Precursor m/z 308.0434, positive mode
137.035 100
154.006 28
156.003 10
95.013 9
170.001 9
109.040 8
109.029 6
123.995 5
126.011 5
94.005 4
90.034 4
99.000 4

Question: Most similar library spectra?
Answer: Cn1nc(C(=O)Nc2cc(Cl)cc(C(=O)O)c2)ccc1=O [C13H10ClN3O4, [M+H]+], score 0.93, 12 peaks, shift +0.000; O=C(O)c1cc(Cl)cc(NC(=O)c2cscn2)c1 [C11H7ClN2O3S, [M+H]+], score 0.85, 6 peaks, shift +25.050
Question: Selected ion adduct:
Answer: [M+H]+
Question: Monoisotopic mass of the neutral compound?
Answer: 307.0360
Question: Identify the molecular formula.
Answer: C13H10ClN3O4
Question: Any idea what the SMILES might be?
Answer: Cn1nc(C(=O)Nc2cc(C(=O)O)ccc2Cl)ccc1=O
Question: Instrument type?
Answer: Bruker timsTOF Pro 2
Question: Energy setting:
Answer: 20/40/60 eV combined
Question: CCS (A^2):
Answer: 175.5
